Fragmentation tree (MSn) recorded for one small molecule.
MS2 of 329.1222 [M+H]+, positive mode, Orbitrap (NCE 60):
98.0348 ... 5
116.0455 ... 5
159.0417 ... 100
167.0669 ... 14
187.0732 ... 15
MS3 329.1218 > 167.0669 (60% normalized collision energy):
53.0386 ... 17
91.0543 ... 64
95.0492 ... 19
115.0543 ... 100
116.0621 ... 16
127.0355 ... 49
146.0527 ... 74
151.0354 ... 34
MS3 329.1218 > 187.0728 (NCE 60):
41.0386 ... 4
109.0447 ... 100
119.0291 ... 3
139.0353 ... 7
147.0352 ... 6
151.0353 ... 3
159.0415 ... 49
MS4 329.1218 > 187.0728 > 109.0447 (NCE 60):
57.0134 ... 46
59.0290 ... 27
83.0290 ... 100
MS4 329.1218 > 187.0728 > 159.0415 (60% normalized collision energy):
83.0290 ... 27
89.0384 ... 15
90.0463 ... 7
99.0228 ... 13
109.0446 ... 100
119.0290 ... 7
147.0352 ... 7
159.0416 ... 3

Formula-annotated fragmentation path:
C14H16F3N4O2+ -(C4H7FN4O2)-> C10H9F2+
C14H16F3N4O2+ -(C4H6N4O2)-> C10H10F3+ -(C3H4F2)-> C7H6F+
C14H16F3N4O2+ -(C4H6N4O2)-> C10H10F3+ -(C2H4)-> C8H6F3+
Formula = C14H15F3N4O2
Smiles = CC(C)(C(=O)NCc1n[nH]c(=O)[nH]1)c1cccc(C(F)(F)F)c1
